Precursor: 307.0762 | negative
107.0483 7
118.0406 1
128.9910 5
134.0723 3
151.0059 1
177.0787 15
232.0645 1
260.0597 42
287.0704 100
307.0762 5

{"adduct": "[M-H]-", "candidate_formulas": "C14H14ClFN4O (-1.8 ppm), C7H11ClF2N10 (+3.3 ppm), C19H13FO3 (-4.5 ppm); 63 CHNOPSFCl formulas within 10 ppm", "formula": "C14H14ClFN4O", "precursor_ion": "C14H13ClFN4O-", "smiles": "O=C(c1cccc(Cl)c1F)N1CCCCC1c1nc[nH]n1", "instrument": "Bruker timsTOF Pro 2", "collision_energy": "20/40/60 eV combined", "ccs": "179.3"}
